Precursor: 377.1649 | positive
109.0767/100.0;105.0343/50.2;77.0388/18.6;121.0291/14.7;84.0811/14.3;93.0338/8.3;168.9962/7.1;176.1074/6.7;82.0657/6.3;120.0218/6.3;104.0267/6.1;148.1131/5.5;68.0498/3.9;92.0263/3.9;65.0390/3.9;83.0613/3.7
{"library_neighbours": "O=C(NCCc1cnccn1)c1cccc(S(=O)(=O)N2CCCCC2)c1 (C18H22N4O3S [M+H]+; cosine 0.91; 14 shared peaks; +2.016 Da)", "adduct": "[M+H]+", "formula": "C18H24N4O3S", "fragments": "168.9962 C7H5O3S+; 109.0767 C6H9N2+; 105.0343 C7H5O+; 84.0811 C5H10N+; 82.0657 C5H8N+; 77.0388 C6H5+; 68.0498 C4H6N+; 65.0390 C5H5+", "diagnostic_ions": "105.0343 = benzoyl; 84.0811 = tetrahydropyridinium (piperidine type); 77.0388 = phenyl", "name": "N-[2-(1-methyl-1H-pyrazol-5-yl)ethyl]-3-(piperidine-1-sulfonyl)benzamide", "smiles": "Cn1nccc1CCNC(=O)c1cccc(S(=O)(=O)N2CCCCC2)c1", "instrument": "Bruker timsTOF Pro 2", "collision_energy": "60 eV", "ccs": "182.3"}
